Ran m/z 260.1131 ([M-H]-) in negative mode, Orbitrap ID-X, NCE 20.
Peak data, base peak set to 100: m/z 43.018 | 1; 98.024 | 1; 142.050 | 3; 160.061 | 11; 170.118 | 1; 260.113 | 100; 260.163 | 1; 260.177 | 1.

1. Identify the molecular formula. C11H19NO6
2. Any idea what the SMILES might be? CC(C)(C)OC(=O)N1CC(CO)OC(C(=O)O)C1
